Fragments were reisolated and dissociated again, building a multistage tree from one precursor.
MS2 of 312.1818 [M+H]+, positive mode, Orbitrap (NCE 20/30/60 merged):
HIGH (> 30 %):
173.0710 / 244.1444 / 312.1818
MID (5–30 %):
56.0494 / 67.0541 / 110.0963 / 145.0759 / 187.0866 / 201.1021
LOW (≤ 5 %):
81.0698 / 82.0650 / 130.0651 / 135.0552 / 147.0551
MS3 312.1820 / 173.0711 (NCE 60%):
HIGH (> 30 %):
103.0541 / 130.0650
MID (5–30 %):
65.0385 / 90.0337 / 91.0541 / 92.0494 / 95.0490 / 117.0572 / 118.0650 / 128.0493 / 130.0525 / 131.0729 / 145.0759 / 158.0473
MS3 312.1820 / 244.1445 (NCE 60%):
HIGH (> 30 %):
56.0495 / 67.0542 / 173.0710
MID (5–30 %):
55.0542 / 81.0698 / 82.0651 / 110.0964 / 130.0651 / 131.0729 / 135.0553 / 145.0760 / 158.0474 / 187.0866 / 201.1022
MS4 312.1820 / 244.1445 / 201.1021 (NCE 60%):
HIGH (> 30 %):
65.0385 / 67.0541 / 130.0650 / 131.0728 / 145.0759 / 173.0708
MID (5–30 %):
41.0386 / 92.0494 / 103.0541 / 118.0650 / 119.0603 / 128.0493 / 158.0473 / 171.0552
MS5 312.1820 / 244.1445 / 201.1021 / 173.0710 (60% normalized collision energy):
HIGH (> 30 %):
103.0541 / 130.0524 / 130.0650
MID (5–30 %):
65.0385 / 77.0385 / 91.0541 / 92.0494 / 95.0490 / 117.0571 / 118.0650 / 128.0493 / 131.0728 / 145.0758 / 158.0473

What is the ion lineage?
C17H22N5O+, minus C7H13N3 gives C10H9N2O+
C17H22N5O+, minus C3H4N2 gives C14H18N3O+, minus C2H5N gives C12H13N2O+, minus C2H4 gives C10H9N2O+
{"formula": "C17H21N5O", "smiles": "O=c1[nH]c2ccccc2n1C1CCN(CCn2cccn2)CC1"}
